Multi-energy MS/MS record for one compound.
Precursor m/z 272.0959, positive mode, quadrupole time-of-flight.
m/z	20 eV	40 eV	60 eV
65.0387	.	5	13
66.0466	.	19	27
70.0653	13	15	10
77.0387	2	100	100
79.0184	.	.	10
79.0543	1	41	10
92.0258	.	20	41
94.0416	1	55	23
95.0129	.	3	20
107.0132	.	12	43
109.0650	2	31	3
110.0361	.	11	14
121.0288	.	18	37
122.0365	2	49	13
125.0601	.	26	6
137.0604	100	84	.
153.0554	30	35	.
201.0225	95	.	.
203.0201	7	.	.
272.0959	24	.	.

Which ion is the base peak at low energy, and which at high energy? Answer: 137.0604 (C8H9O2+) and 77.0387 (C6H5+), respectively.
1. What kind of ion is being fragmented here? [M+H]+
2. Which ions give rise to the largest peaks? 201.0225 C8H9O4S+, 137.0604 C8H9O2+, 125.0601 C7H9O2+, 122.0365 C7H6O2+, 121.0288 C7H5O2+, 109.0650 C7H9O+, 94.0416 C6H6O+, 92.0258 C6H4O+
3. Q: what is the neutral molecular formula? C12H17NO4S
4. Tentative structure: COc1ccc(S(=O)(=O)N2CCCC2)cc1OC
